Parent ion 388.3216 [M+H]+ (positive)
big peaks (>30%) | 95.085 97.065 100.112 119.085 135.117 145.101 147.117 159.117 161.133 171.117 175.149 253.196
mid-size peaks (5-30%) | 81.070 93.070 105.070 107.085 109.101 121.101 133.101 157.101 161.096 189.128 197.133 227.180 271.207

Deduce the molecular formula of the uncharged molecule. C25H41NO2
What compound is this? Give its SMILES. CCN(CC)CCOC1CCC2(C)C(=CCC3C4CCC(=O)C4(C)CCC32)C1
Instrument: Orbitrap ID-X
Collision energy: NCE 45%
